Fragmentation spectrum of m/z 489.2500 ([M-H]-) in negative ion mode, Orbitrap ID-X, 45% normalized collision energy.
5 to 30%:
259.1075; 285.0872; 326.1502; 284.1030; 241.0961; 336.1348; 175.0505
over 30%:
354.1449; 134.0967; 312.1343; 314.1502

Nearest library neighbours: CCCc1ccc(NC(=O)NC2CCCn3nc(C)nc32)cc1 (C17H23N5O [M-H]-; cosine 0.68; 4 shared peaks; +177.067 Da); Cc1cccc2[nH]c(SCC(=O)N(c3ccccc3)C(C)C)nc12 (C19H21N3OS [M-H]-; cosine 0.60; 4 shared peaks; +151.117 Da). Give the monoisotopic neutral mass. 490.2580. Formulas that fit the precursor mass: C28H34N4O4 (-1.5 ppm), C18H43N4O7PS (-3.5 ppm), C21H31F5N8 (-3.9 ppm); 93 CHNOPSFCl formulas within 5 ppm. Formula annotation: C28H34N4O4. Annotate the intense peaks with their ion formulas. 354.1449 C19H20N3O4-; 326.1502 C18H20N3O3-; 314.1502 C17H20N3O3-; 312.1343 C17H18N3O3-; 285.0872 C15H13N2O4-; 284.1030 C15H14N3O3-; 259.1075 C14H15N2O3-; 134.0967 C9H12N-. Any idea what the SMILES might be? C1CCN2c3ccc(C(=O)N4CCOCC4)cc3N(CC(=O)Nc3ccc(C(C)C)cc3)C(=O)C2C1.
